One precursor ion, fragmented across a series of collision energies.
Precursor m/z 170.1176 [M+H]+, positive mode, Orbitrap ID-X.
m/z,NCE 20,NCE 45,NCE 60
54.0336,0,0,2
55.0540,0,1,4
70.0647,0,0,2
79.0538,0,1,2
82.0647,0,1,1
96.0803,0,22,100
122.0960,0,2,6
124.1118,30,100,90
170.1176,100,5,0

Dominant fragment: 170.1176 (C9H16NO2+) at low energy, 96.0803 (C6H10N+) at high energy.
What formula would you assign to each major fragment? 124.1118 C8H14N+; 96.0803 C6H10N+. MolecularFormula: C9H15NO2. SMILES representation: O=C(O)C1CCCC2CCCN21.
